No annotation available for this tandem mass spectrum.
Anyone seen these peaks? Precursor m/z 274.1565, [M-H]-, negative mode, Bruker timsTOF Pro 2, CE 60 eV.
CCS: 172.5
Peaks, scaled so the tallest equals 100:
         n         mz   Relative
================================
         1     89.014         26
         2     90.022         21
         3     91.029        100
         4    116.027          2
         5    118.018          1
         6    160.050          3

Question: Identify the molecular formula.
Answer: C15H21N3O2
Question: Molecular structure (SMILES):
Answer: N#Cc1ccc(C(=O)NCC2CCOC2C(C)(C)C)[nH]1
